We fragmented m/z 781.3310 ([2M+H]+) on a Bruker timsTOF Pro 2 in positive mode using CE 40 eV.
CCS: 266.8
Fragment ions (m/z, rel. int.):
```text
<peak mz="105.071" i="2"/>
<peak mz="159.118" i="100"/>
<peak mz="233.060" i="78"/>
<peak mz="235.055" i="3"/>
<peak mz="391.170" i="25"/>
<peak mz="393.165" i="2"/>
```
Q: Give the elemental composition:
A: C20H26N2O4S
Q: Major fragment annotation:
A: 159.118 C12H15+
Q: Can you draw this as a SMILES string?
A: Cc1cccc(C2(NC(=O)c3cc(S(=O)(=O)N(C)C)oc3C)CCCC2)c1
